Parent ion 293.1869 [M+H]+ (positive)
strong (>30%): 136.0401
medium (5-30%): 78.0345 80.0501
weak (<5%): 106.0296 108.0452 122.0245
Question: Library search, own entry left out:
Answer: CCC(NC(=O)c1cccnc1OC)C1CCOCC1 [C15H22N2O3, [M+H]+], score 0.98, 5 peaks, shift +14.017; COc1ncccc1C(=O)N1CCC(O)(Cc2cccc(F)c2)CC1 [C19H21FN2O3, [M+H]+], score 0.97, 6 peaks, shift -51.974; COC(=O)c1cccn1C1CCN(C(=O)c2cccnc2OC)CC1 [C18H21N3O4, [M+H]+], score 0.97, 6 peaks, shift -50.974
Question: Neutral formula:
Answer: C16H24N2O3
Question: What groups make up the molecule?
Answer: amide; methoxy; pyridine
Question: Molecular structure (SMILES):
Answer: CCCOC1CCCN(C(=O)c2cccnc2OC)CC1
Question: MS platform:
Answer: Bruker timsTOF Pro 2
Question: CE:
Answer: 40 eV
Question: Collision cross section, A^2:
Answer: 167.0
